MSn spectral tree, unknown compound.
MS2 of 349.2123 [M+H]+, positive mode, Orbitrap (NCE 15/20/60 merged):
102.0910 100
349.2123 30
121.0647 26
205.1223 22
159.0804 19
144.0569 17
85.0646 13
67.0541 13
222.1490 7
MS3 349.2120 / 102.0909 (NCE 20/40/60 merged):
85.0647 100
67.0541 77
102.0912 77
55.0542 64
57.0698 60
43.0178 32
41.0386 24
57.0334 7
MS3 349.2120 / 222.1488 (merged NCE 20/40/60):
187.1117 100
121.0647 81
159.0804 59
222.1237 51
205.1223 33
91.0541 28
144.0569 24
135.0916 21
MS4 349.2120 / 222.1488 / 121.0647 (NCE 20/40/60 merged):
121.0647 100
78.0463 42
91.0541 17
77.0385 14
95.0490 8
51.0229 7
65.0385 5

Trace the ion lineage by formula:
C19H29N2O4+, minus C14H17NO3 gives C5H12NO+
C19H29N2O4+, minus C6H9NO2 gives C13H20NO2+, minus C5H11NO gives C8H9O+
Formula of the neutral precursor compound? C19H28N2O4
Elucidated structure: COc1ccc(C2(CNC(=O)NC3CCOCC3)CCOCC2)cc1
